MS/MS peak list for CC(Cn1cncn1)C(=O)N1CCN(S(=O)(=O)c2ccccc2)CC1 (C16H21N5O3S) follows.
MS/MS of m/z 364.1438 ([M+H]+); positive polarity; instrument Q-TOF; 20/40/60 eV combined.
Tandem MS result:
69.034 11 C4H5O+
77.039 49 C6H5+
138.067 38 C6H8N3O+
141.001 29 C6H5O2S+
253.065 15 C11H13N2O3S+
295.112 73 C14H19N2O3S+
297.110 6
364.144 100 C16H22N5O3S+
CCS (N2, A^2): 174.1
